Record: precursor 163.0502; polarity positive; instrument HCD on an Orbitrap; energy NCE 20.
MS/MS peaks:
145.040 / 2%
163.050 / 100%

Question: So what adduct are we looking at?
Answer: [M+H]+
Question: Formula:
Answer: C8H6N2O2
Question: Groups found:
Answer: carboxylic acid; pyridine
Question: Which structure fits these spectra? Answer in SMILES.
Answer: O=C(O)c1c[nH]c2cccnc12
